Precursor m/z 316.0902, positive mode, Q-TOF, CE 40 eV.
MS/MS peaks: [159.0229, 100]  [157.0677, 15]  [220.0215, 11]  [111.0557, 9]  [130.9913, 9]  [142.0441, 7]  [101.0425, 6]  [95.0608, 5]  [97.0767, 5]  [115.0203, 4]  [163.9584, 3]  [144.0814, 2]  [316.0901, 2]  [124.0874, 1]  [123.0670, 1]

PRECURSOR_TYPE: [M+H]+. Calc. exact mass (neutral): 315.0824. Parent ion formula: C11H18N5O2S2+. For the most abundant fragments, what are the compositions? 220.0215 C6H10N3O2S2+; 159.0229 C5H7N2O2S+; 142.0441 C5H8N3S+; 130.9913 C3H3N2O2S+; 95.0608 C5H7N2+. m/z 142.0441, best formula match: C5H8N3S+. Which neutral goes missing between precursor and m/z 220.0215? C5H8N2. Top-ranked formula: C11H17N5O2S2. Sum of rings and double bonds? 6. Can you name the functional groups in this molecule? aniline nitrogen, sulfonamide, pyrazole. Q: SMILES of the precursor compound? CCn1cc(S(=O)(=O)Nc2nnc(C(C)(C)C)s2)cn1.
